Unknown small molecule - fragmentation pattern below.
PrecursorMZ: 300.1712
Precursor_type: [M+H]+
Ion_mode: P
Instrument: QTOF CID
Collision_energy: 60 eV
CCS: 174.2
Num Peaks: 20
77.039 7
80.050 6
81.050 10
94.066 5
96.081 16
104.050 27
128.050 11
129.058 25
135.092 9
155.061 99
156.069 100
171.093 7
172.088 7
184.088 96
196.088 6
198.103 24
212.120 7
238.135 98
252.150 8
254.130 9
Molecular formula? C17H21N3O2
What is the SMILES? COCC1(O)CCN(c2ccnc(-c3ccccc3)n2)CC1
